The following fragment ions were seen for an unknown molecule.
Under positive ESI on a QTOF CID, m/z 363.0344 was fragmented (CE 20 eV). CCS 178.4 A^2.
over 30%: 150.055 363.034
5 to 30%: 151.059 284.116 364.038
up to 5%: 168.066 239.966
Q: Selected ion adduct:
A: [M+H]+
Q: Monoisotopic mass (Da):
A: 362.0266
Q: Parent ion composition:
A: C16H16BrN2O3+
Q: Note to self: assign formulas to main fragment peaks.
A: 284.116 C16H16N2O3+; 150.055 C8H8NO2+
Q: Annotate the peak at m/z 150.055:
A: C8H8NO2+
Q: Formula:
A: C16H15BrN2O3
Q: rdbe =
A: 10
Q: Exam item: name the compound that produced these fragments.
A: 8-bromo-4-(2-cyclobutyl-1,3-oxazole-4-carbonyl)-3,4-dihydro-2H-1,4-benzoxazine
Q: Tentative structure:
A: C1(c2nc(C(=O)N3CCOc4c(Br)cccc43)co2)CCC1
